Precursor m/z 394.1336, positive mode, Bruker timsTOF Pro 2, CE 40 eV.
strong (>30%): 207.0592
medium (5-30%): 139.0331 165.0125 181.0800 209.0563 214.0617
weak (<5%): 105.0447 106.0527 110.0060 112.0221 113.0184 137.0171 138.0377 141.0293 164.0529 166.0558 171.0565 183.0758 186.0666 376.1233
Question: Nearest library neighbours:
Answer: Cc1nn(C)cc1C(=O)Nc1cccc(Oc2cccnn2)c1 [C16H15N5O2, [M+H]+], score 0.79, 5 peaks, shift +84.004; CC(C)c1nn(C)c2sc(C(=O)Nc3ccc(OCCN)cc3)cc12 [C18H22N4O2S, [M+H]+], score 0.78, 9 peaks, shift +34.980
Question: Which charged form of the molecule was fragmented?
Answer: [M+H]+
Question: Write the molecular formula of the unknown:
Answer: C20H19N5O2S
Question: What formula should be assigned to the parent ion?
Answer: C20H20N5O2S+
Question: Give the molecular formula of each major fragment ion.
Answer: 214.0617 C11H8N3O2+, 207.0592 C10H11N2OS+, 181.0800 C9H13N2S+, 165.0125 C7H5N2OS+, 139.0331 C6H7N2S+
Question: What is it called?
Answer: 1-methyl-3-(propan-2-yl)-N-[3-(pyridazin-3-yloxy)phenyl]-1H-thieno[2,3-c]pyrazole-5-carboxamide
Question: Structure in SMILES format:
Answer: CC(C)c1nn(C)c2sc(C(=O)Nc3cccc(Oc4cccnn4)c3)cc12
